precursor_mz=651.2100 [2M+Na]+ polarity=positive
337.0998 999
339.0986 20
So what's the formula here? C14H19FN2O3S. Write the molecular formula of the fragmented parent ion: C28H38F2N4NaO6S2+. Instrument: Bruker timsTOF Pro 2. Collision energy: 40 eV. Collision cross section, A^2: 235.9.
